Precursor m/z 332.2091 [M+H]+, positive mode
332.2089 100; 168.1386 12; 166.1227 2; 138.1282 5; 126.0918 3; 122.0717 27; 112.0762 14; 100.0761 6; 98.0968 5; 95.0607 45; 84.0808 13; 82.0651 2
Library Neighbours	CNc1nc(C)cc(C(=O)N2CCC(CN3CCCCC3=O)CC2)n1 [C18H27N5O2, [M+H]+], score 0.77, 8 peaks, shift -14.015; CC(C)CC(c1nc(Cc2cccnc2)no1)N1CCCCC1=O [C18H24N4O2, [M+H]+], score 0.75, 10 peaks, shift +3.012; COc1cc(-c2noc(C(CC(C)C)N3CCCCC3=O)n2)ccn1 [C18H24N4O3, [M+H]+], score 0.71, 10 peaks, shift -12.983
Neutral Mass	331.2008
Candidate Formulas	C15H30N3O3P (-2.0 ppm), C16H30ClN3O2 (-2.5 ppm), C17H25N5O2 (+3.0 ppm), C14H29ClF3N3 (+4.9 ppm), C22H25N3 (-9.1 ppm); 16 CHNOPSFCl formulas within 10 ppm
Formula	C17H25N5O2
Precursor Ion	C17H26N5O2+
Name	1-(3-methyl-1-{3-[(1-methyl-1H-imidazol-5-yl)methyl]-1,2,4-oxadiazol-5-yl}butyl)piperidin-2-one
Smiles	n1(C)cncc1Cc1noc(C(CC(C)C)N2CCCCC2=O)n1
Instrument	Bruker timsTOF Pro 2
Collision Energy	stepped 20/40/60 eV
Ccs	185.1
